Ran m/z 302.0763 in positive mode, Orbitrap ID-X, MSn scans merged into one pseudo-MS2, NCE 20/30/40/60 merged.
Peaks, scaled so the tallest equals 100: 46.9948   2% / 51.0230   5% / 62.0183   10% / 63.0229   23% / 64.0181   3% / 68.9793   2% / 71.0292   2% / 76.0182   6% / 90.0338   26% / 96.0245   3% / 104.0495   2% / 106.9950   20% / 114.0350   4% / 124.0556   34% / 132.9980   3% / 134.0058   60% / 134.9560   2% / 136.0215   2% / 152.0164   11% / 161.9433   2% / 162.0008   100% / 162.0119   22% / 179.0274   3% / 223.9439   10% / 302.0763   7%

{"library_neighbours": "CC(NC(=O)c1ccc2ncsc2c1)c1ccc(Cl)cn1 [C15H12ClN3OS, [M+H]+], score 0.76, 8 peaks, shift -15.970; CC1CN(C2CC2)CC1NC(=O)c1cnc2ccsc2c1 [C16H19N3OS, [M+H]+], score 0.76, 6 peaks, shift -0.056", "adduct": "[M+H]+", "candidate_formulas": "C15H12FN3OS (+1.7 ppm), C14H14ClF2NO2 (+3.0 ppm), C14H17ClFNOS (-4.4 ppm), C8H16ClN3O7 (+4.5 ppm); 19 CHNOPSFCl formulas within 5 ppm", "formula": "C15H12FN3OS", "name": "N-[(1R)-1-(3-fluoropyridin-2-yl)ethyl]-1,3-benzothiazole-6-carboxamide", "smiles": "CC(NC(=O)c1ccc2ncsc2c1)c1ncccc1F"}
